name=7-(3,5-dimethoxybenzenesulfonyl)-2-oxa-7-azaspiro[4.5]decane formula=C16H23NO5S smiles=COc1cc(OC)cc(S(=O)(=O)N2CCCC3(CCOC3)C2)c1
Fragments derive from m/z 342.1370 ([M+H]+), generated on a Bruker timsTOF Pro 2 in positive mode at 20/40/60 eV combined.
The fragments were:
77.0397	8
79.0553	5
96.0824	7
98.0973	7
107.0134	7
107.0500	5
122.0371	29
124.1126	4
137.0606	37
140.1077	12
141.1150	4
201.0227	10
230.0489	14
312.1275	18
324.1274	17
342.1373	100
Ion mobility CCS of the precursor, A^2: 175.7
